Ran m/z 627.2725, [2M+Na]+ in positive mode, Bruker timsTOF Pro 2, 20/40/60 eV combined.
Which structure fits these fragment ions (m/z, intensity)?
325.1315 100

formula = C20H18N2O
